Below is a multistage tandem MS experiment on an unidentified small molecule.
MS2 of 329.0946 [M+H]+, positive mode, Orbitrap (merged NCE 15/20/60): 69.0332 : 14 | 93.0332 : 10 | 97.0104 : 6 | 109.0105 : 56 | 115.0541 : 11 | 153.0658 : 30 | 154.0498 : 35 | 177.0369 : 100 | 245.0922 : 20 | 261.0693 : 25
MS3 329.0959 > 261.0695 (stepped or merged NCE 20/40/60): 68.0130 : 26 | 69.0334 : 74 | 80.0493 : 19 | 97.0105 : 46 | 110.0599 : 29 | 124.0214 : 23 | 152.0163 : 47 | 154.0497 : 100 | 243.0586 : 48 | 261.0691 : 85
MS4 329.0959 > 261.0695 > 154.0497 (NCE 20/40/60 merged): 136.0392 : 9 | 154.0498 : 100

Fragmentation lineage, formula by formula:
C17H17N2O3S+ -(C4H4O)-> C13H13N2O2S+
1. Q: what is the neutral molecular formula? C17H16N2O3S
2. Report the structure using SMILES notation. O=C(NCC(c1ccco1)c1cccs1)c1cc(C2CC2)on1
3. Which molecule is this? 5-cyclopropyl-N-[2-(furan-2-yl)-2-(thiophen-2-yl)ethyl]-1,2-oxazole-3-carboxamide
